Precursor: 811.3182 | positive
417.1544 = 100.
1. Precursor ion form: [2M+Na]+
2. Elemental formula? C21H22N4O4
3. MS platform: Bruker timsTOF Pro 2
4. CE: 20 eV
5. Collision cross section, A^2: 268.7
